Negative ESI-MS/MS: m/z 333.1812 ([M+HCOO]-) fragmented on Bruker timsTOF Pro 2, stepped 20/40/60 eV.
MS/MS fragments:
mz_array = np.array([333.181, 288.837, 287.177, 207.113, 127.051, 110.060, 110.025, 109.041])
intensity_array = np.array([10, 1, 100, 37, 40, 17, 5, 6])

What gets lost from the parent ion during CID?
CH2O2 (formic acid from the adduct) to 287.177
Empirical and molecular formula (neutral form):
C17H24N2O2
Compound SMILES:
O=C(NC1CC=CCC1)C1CC1C(=O)NC1CC=CCC1
